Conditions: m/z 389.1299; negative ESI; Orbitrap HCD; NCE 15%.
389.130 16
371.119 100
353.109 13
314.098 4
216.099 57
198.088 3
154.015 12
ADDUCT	[M-H]-
FORMULA	C14H22N4O9
SMILES	CC(N)C(=O)NC(CCC(=O)O)C(=O)NC(CC(=O)O)C(=O)NCC(=O)O
NAME	Epitalon
